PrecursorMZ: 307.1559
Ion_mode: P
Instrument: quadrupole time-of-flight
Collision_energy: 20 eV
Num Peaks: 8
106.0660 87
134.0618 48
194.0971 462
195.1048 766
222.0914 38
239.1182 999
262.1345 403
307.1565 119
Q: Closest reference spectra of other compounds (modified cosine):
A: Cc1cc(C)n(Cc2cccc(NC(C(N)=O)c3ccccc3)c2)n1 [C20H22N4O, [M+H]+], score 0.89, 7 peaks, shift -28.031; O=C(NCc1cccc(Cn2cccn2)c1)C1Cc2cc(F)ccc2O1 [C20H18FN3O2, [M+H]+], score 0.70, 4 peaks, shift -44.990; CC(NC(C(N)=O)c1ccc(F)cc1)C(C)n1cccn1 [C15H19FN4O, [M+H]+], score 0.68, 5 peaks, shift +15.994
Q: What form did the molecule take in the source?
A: [M+H]+
Q: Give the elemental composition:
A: C18H18N4O
Q: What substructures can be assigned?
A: amide; aniline nitrogen; benzene ring; pyrazole
Q: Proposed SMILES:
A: c1(Cn2cccn2)cccc(NC(C(N)=O)c2ccccc2)c1
